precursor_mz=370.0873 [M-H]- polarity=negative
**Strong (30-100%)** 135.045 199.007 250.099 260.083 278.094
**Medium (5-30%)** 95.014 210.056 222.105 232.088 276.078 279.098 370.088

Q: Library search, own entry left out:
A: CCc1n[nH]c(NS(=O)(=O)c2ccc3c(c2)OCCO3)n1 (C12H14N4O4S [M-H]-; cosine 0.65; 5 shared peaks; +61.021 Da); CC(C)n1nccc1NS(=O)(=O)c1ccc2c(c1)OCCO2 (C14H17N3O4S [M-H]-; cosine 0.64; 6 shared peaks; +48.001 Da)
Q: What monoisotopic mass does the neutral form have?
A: 371.0940
Q: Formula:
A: C18H17N3O4S
Q: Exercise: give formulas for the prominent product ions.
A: 199.007 C8H7O4S-; 135.045 C8H7O2-
Q: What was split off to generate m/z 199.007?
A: C10H9N3
Q: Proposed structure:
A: Cc1ccc(-n2cccn2)cc1NS(=O)(=O)c1ccc2c(c1)OCCO2
Q: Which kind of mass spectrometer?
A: Bruker timsTOF Pro 2
Q: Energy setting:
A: 40 eV
Q: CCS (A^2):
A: 186.9
